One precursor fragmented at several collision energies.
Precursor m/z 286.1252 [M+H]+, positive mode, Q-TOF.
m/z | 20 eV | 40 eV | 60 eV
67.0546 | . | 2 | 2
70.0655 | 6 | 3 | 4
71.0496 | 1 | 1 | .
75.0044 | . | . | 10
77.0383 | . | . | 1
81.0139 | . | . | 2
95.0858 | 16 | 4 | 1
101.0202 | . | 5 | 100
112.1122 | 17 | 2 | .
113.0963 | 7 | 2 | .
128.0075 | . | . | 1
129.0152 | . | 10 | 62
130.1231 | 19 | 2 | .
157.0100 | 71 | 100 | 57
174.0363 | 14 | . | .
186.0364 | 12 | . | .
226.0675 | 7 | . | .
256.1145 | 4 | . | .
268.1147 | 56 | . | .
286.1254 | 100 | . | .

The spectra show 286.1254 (C14H18F2NO3+) as the strongest signal at low energy, with 101.0202 (C5H3F2+) taking its place at high energy.
- Write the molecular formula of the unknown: C14H17F2NO3
- Can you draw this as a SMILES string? O=C(c1cc(F)c(O)c(F)c1)N1CCCC1CCCO
